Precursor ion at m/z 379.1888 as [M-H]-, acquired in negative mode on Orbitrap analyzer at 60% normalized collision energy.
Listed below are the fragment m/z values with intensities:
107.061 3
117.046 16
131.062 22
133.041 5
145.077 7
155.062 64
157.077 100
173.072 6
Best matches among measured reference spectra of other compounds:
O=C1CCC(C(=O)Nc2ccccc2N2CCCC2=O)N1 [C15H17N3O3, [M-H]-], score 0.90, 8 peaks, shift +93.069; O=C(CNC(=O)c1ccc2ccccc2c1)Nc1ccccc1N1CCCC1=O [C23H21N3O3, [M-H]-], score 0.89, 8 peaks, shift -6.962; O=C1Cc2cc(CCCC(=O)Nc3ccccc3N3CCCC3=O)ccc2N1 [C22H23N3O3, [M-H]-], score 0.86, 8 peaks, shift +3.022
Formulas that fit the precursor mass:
C20H24N6O2 (0.0 ppm), C13H29F4N4O2P (-0.9 ppm), C18H33ClO6 (-1.3 ppm), C15H25ClN10 (+2.3 ppm); 32 CHNOPSFCl formulas within 5 ppm
Anyone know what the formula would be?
C20H24N6O2
What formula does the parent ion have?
C20H23N6O2-
Please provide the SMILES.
O=C(Nc1ccccc1N1CCCC1=O)NC1CCCN(c2ncccn2)C1
